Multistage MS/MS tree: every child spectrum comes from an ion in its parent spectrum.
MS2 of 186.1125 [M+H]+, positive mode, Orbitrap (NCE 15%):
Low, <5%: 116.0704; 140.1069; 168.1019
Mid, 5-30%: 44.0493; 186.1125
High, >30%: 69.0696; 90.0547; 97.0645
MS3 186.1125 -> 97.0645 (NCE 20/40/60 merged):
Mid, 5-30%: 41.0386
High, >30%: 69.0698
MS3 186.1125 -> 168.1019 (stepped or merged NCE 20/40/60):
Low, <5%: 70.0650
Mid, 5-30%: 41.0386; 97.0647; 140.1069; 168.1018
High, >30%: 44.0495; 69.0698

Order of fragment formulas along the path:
C9H16NO3+ -(C3H7NO2)-> C6H9O+
C9H16NO3+ -(H2O)-> C9H14NO2+
1. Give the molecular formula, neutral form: C9H15NO3
2. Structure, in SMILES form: O=C(O)C(C)NC(=O)C1CCCC1
